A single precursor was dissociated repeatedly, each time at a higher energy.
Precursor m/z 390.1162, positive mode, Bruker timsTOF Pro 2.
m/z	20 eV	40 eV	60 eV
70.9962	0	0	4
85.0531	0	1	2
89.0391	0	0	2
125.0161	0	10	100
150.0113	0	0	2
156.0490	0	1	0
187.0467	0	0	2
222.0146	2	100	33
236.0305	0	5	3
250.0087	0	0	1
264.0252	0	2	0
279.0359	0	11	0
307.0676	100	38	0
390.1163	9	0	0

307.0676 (C15H16ClN2OS+) rules the low-energy spectrum, and 125.0161 (C5H5N2S+) rules the high-energy one.
{"adduct": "[M+H]+", "formula": "C18H20ClN5OS", "name": "4-({2-[(4-chlorophenyl)methyl]-1,3-thiazol-4-yl}methyl)-3-(1-methyl-1H-1,2,4-triazol-5-yl)morpholine", "smiles": "Cn1ncnc1C1COCCN1Cc1csc(Cc2ccc(Cl)cc2)n1"}
